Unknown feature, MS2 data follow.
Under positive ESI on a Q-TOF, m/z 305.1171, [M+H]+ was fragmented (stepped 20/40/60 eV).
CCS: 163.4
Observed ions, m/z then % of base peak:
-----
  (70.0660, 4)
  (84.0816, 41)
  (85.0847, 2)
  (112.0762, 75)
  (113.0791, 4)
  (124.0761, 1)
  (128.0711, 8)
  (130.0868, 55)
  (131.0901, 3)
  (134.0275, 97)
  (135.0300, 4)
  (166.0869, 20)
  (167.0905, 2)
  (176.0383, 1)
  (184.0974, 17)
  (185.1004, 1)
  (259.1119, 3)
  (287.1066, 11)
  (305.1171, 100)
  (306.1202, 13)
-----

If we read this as [M+H]+, the neutral should be 305.1171 - 1.0073 = 304.1098 Da.
Within 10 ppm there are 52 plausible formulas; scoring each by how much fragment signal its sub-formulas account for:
C10H14F2N6O3 +0.9 ppm, 77%
C12H20N2O5S +1.7 ppm, 80%
C10H22F2N2O2S2 +2.5 ppm, 53%
C7H15F3N6O4 -2.8 ppm, 49%
C10H17FN6O2S -6.4 ppm, 72%
The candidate C12H20N2O5S wins on explained fragment intensity; error +1.7 ppm, RDBE 4.
MS2 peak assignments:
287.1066 C12H19N2O4S+, loss of water (H2O)
184.0974 C9H14NO3+, loss of C3H7NO2S
166.0869 C9H12NO2+, loss of C3H9NO3S
134.0275 C4H8NO2S+, loss of C8H13NO3
130.0868 C6H12NO2+, loss of C6H9NO3S
112.0762 C6H10NO+, loss of C6H11NO4S
84.0816 C5H10N+, loss of C7H11NO5S; tetrahydropyridinium (piperidine type)
Output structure O=C(O)C1CCCN(C(=O)CCN2CCCS2(=O)=O)C1, formula C12H20N2O5S.
